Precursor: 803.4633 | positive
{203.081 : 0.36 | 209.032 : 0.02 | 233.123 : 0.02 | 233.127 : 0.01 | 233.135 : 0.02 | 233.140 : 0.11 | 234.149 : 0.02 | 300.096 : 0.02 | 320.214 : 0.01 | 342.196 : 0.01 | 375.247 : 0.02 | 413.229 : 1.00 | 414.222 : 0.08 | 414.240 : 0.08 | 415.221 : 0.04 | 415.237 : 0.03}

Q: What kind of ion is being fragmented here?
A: [2M+Na]+
Q: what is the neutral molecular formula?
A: C19H30N6O3
Q: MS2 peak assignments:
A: 233.140 C12H17N4O+, 203.081 C11H11N2O2+
Q: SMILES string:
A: CN1CCOC(CNC(=O)NC2CC3CCCCN3C2=O)C1c1cnn(C)c1
Q: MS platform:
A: Bruker timsTOF Pro 2
Q: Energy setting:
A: 60 eV
Q: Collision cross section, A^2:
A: 281.9
